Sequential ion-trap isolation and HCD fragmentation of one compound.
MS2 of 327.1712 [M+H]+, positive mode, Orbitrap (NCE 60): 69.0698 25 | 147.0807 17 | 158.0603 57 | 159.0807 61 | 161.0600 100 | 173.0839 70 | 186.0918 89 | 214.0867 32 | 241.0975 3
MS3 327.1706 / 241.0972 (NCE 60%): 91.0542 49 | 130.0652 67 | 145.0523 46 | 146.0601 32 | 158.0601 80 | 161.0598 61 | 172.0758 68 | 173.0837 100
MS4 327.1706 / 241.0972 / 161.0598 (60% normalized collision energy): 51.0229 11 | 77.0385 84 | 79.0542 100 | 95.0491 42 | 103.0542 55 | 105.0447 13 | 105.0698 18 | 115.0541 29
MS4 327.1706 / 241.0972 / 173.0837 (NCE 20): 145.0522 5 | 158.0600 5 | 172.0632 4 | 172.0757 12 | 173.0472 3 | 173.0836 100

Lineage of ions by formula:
C19H23N2O3+, minus C5H10O gives C14H13N2O2+, minus C3H2NO gives C11H11NO+
Question: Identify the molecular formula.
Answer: C19H22N2O3
Question: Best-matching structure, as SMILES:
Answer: CC1Cc2cc(-c3cc(CC(=O)NC4CCCC4)no3)ccc2O1
